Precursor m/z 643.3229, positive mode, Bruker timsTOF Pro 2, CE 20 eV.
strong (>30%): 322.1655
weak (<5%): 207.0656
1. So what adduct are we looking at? [2M+H]+
2. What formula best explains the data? C17H23NO5
3. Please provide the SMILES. C1COCCC(C)N1C(=O)c1cc(C)c(OCC(=O)O)c(C)c1
